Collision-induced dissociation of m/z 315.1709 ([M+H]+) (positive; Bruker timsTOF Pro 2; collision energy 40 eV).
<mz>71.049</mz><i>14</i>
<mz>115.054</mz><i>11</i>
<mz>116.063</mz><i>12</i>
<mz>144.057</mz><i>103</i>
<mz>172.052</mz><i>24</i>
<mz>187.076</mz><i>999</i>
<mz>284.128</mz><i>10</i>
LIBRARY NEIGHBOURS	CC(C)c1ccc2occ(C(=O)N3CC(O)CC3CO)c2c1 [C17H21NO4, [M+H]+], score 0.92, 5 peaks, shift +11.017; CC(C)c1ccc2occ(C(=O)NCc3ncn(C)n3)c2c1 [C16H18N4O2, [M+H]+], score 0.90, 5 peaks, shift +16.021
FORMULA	C18H22N2O3
GROUPS	amide, lactam, benzene ring, furan
SMILES	CC(C)c1ccc2occ(C(=O)NC3CCC(=O)N(C)C3)c2c1
